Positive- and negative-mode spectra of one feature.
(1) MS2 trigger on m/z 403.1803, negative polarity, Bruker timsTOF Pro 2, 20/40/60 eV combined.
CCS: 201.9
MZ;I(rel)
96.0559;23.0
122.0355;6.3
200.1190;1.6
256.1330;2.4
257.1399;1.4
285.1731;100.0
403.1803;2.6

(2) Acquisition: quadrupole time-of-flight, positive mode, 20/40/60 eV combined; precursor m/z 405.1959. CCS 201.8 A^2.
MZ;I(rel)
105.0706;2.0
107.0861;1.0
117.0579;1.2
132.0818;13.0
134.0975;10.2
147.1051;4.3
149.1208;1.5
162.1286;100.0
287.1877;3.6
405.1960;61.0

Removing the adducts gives 404.1876 from 403.1803 as [M-H]-; 404.1886 from 405.1959 as [M+H]+.
Question: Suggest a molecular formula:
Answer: C20H28N4O3S
Question: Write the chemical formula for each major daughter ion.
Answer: from the [M-H]- precursor, 285.1731 C16H21N4O-, 122.0355 C5H4N3O-, 96.0559 C4H6N3-
Question: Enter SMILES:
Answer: CCN(CC(=O)Nc1cc(C)nn1C1CCS(=O)(=O)C1)c1ccc(C)cc1C
